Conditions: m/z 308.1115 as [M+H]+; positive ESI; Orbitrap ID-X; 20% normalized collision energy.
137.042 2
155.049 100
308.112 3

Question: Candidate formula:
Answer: C19H17NOS
Question: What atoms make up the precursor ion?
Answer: C19H18NOS+
Question: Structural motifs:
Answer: amide; benzene ring; thiophene
Question: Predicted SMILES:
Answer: c1ccc(C(=O)NCC2(c3cccs3)CC2)c2ccccc12
